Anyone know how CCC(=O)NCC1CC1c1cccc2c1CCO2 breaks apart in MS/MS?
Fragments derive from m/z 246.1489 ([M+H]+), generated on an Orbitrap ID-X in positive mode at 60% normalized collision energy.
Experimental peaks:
strong (>30%): 105.070 115.054 117.070 129.070 130.078 131.049 133.065 144.057 145.065 158.072
medium (5-30%): 57.033 91.054 128.062 153.070 157.065 173.096
